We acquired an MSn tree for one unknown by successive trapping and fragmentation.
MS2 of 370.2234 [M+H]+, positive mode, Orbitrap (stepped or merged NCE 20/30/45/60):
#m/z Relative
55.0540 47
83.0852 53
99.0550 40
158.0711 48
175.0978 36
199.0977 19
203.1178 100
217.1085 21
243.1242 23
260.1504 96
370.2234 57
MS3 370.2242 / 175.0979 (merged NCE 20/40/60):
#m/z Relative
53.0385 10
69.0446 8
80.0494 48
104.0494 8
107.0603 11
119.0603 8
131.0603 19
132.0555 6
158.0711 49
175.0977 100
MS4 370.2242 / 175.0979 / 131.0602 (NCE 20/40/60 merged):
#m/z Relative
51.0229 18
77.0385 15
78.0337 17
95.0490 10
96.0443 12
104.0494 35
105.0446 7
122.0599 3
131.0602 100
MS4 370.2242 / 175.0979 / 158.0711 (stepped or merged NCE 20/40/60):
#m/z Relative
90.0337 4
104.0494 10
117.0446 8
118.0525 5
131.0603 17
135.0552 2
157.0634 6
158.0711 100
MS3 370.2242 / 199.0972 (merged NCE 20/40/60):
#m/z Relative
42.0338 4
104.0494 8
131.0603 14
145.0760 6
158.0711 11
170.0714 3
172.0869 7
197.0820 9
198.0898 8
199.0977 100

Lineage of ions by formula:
C20H28N5O2+, minus C11H17NO2 gives C9H11N4+, minus CH4N2 gives C8H7N2+
C20H28N5O2+, minus C11H17NO2 gives C9H11N4+, minus H3N gives C9H8N3+
C20H28N5O2+, minus C9H17NO2 gives C11H11N4+
Q: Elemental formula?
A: C20H27N5O2
Q: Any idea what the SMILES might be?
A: CC(CC(=O)NCc1cccnc1-n1ccnc1)NC(=O)C1CCCCC1
